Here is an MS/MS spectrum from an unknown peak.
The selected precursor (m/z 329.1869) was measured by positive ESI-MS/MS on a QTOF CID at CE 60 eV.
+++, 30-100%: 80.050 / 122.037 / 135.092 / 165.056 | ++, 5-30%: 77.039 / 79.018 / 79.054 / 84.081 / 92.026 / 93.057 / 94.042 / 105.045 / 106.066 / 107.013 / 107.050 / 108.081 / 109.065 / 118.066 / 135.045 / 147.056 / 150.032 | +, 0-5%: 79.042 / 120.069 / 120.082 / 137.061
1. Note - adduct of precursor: [M+H]+
2. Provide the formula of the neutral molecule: C19H24N2O3
3. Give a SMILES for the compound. CCC(c1ccncc1)N(CC)C(=O)c1ccc(OC)cc1OC
